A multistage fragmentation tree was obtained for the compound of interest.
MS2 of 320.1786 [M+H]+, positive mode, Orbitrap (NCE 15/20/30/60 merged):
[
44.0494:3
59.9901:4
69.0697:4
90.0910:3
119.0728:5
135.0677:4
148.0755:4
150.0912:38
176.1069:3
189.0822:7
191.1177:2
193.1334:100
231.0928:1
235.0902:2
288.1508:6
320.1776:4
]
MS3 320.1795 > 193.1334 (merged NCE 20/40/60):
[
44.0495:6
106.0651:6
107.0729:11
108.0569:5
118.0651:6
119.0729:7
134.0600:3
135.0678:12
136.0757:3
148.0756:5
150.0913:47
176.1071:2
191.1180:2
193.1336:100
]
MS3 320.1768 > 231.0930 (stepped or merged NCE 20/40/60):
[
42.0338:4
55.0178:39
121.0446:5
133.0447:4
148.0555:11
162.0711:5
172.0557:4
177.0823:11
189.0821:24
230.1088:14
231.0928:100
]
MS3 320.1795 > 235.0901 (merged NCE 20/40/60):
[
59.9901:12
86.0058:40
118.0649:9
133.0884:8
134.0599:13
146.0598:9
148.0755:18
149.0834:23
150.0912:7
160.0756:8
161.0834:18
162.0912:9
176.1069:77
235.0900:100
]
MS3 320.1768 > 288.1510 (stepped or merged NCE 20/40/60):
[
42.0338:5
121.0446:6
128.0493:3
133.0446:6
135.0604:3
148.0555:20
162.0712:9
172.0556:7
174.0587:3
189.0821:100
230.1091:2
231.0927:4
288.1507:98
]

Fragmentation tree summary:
C17H26N3OS+ -(C6H9NS)-> C11H17N2O+
C17H26N3OS+ -(C5H11N)-> C12H15N2OS+
C17H26N3OS+ -(CH4O)-> C16H22N3S+
- Give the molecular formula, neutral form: C17H25N3OS
- Propose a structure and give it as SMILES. COc1cccc(N2CCN(C(=S)NC3CCCC3)CC2)c1
- Compound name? N-cyclopentyl-4-(3-methoxyphenyl)piperazine-1-carbothioamide
